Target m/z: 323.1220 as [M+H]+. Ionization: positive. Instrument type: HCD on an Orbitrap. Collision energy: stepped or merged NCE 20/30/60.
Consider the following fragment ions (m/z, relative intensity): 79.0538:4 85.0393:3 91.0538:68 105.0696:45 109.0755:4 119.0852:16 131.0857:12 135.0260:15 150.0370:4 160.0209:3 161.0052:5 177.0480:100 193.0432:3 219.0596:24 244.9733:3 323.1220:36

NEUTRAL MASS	322.1140
PRECURSOR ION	C19H19N2OS+
FRAGMENTS	177.0480 C9H9N2S+; 135.0260 C8H7S+; 119.0852 C9H11+; 105.0696 C8H9+; 91.0538 C7H7+
DIAGNOSTIC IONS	91.0538 = benzyl/tropylium
FORMULA	C19H18N2OS
RDBE	12
GROUPS	amide; benzene ring; thiophene
SMILES	CC(CC=NNC(=O)c1csc2ccccc12)c1ccccc1
NAME	N'-(3-phenylbutylidene)-1-benzothiophene-3-carbohydrazide
